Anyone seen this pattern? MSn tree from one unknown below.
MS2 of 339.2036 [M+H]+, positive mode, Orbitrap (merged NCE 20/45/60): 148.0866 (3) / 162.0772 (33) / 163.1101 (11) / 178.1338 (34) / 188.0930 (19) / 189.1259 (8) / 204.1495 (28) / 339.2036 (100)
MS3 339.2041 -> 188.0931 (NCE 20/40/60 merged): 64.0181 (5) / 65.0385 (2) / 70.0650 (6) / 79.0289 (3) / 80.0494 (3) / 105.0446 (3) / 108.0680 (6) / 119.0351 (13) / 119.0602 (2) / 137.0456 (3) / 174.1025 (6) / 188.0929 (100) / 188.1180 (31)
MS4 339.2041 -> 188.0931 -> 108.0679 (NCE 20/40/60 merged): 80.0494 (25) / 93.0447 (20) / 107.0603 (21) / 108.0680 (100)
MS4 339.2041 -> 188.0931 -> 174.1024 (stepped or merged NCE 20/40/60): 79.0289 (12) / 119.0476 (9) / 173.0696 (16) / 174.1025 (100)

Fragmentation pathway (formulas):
C17H23N8+ -(C8H13N3)-> C9H10N5+
State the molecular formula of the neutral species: C17H22N8
Translate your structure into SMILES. CC(C)(C)c1ccc(N2CCN(c3ncnc4[nH]ncc34)CC2)nn1
